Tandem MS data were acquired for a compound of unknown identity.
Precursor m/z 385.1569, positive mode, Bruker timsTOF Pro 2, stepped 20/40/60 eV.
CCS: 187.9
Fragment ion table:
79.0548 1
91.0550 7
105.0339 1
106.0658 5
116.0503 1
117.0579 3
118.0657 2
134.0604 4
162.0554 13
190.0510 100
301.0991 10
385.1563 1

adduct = [M+H]+
precursor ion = C21H22FN2O4+
formula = C21H21FN2O4
groups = amide; carbamate; benzene ring; aryl fluoride
smiles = O=C1OCCN1c1cccc(C(=O)N(c2cccc(F)c2)C2CCOCC2)c1
name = N-(3-fluorophenyl)-N-(oxan-4-yl)-3-(2-oxo-1,3-oxazolidin-3-yl)benzamide
